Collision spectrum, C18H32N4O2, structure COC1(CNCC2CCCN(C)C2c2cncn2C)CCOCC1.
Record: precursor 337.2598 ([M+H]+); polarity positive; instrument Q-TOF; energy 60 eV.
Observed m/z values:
- S >30%: 70.065	82.065	95.061	98.097	109.076	110.097	149.108
- M 5-30%: 83.060	94.065	96.081	108.082	121.077
CCS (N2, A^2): 179.0
